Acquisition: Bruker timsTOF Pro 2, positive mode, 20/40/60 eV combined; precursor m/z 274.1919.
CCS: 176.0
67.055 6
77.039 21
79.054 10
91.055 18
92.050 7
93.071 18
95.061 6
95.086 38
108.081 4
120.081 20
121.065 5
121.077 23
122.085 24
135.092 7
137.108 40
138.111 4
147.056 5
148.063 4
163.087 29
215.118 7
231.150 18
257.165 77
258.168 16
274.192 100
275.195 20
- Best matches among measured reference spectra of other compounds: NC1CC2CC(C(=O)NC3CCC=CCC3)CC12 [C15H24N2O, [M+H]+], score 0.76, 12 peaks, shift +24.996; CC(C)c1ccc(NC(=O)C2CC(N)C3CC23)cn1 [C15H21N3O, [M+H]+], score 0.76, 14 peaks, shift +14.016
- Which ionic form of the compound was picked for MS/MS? [M+H]+
- Monoisotopic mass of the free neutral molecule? 273.1841
- Based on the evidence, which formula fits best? C16H23N3O
- What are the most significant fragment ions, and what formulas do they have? 257.165 C16H21N2O+, 163.087 C9H11N2O+, 137.108 C8H13N2+, 122.085 C7H10N2+, 95.086 C7H11+
- Which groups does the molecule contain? amide, primary amine, pyridine
- Structure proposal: CC(C)c1ccc(NC(=O)C2CC3CC(N)C3C2)cn1
